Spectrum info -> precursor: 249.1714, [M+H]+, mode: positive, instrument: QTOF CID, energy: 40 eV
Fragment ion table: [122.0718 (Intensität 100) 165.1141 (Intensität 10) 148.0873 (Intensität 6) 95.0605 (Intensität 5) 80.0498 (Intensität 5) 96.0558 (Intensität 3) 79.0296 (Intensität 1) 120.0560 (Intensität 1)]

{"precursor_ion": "C13H21N4O+", "fragments": "165.1141 C8H13N4+; 148.0873 C8H10N3+; 122.0718 C6H8N3+", "formula": "C13H20N4O", "groups": "amide, aniline nitrogen, piperazine, pyrimidine", "smiles": "CC(C)CC(=O)N1CCN(c2ncccn2)CC1"}
